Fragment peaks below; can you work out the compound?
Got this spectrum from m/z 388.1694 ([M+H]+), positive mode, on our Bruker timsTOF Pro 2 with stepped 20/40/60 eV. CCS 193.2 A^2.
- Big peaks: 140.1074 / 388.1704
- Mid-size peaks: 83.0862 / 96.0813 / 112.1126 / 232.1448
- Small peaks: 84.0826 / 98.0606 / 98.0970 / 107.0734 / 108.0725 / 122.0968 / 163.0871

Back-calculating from [M+H]+, 388.1694 - 1.0073 yields a neutral mass of 387.1621 Da.
Formula: C20H25N3O3S, +1.2 ppm, RDBE 10 (one of 95 candidates at 10 ppm).
Consistent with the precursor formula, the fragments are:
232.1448 C13H18N3O+, loss of C7H8O2S
140.1074 C8H14NO+, loss of C12H12N2O2S
112.1126 C7H14N+, loss of C13H12N2O3S
96.0813 C6H10N+, loss of C14H16N2O3S
83.0862 C6H11+, loss of C14H15N3O3S
Portions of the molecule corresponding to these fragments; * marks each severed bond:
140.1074 *C(=O)C1CCN(C)C(C)C1
112.1126 *C1CCN(C)C(C)C1
Note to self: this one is c1ccccc1S(=O)(=O)Nc1cccc(NC(=O)C2CCN(C)C(C)C2)c1, C20H25N3O3S.
